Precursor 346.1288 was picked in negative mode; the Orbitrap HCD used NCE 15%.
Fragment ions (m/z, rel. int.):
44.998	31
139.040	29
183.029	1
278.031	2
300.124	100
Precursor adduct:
[M+HCOO]-
Ion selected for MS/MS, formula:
C18H20NO6-
Calculated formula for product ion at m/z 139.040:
C7H7O3-
What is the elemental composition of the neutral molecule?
C17H19NO4
Structure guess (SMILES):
C(CCNC(=O)c1cc(=O)c(OCC)co1)c1ccccc1
